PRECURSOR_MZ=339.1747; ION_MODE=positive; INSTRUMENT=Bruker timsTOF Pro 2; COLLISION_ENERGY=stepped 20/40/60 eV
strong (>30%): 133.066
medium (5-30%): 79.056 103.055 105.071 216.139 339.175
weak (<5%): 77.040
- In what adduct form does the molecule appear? [M+H]+
- Molecule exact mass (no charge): 338.1664
- Precursor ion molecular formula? C17H27N2O3S+
- Major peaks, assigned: 216.139 C14H18NO+, 133.066 C9H9O+, 105.071 C8H9+
- Calculated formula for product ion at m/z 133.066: C9H9O+
- How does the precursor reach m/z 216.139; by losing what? C3H9NO2S
- Which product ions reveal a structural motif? 77.040 = phenyl
- State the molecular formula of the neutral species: C17H26N2O3S
- Determine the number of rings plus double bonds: 6
- Functional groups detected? amide, sulfonamide, benzene ring, piperidine
- Structure, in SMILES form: CCc1ccc(C(=O)N2CCC(N(CC)S(C)(=O)=O)CC2)cc1
- Name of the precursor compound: N-ethyl-N-[1-(4-ethylbenzoyl)piperidin-4-yl]methanesulfonamide
